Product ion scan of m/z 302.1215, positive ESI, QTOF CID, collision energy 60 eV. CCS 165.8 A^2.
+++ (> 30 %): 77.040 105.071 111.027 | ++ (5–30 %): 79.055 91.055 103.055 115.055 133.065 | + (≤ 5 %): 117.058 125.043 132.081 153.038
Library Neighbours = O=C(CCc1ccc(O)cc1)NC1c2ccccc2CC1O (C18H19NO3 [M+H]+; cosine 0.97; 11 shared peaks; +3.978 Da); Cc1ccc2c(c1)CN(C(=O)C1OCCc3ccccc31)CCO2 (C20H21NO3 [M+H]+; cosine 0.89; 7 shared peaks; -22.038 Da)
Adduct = [M+H]+
Candidate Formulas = C17H19NO2S (+1.9 ppm), C12H20ClN5S (+4.7 ppm), C8H18F2N5O3P (+8.9 ppm); 36 CHNOPSFCl formulas within 10 ppm
Formula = C17H19NO2S
Fragments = 133.065 C9H9O+, 115.055 C9H7+, 111.027 C6H7S+, 105.071 C8H9+, 103.055 C8H7+, 91.055 C7H7+, 79.055 C6H7+, 77.040 C6H5+
Rdbe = 9
Smiles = Cc1ccc(CCC(=O)NC2c3ccccc3CC2O)s1
Name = N-[(1R,2S)-2-hydroxy-2,3-dihydro-1H-inden-1-yl]-3-(5-methylthiophen-2-yl)propanamide
